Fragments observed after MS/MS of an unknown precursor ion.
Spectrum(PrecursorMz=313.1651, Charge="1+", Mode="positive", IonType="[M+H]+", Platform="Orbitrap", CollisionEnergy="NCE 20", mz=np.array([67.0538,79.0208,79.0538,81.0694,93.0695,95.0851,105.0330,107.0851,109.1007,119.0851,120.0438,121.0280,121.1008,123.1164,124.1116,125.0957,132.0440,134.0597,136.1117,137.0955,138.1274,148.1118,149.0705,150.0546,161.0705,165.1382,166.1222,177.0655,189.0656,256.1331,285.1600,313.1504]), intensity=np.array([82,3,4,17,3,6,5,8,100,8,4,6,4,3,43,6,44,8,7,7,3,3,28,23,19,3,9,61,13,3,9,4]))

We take [M+H]+, so the intact neutral weighs 313.1651 - 1.0073 = 312.1578 Da.
16 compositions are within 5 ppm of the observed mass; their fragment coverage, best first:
C17H20N4O2 -2.6 ppm, 98%
C10H17FN10O +2.4 ppm, 78%
C8H22FN8O2P -2.9 ppm, 75%
C17H20N4O2 accounts for the largest share of fragment intensity and is selected (-2.6 ppm, RDBE 10).
Main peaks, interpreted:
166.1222 C10H16NO+, loss of C7H5N3O
136.1117 C9H14N+, loss of C8H7N3O2
124.1116 C8H14N+, loss of C9H7N3O2
109.1007 C8H13+, loss of C9H8N4O2
107.0851 C8H11+, loss of C9H10N4O2
81.0694 C6H9+, loss of C11H12N4O2
67.0538 C5H7+, loss of C12H14N4O2
Verdict: O=C(Cn1nnc2ccccc2c1=O)NCCC1=CCCCC1 (formula C17H20N4O2).
